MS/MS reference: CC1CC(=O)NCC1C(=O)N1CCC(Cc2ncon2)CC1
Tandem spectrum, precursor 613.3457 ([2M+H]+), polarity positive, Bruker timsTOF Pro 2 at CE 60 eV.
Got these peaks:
# TALL (above 30% of base peak)
168.114 [C8H14N3O+],278.151 [C14H20N3O3+],307.177 [C15H23N4O3+]
# MEDIUM (5-30%)
112.076 [C6H10NO+],180.114 [C9H14N3O+],194.093 [C9H12N3O2+],236.103 [C11H14N3O3+],236.140 [C12H18N3O2+],250.155 [C13H20N3O2+],264.171 [C14H22N3O2+],290.151 [C15H20N3O3+]
# SHORT (below 5%)
69.034 [C4H5O+],83.050 [C5H7O+],140.071 [C7H10NO2+],222.124 [C11H16N3O2+]
Collision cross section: 242.8
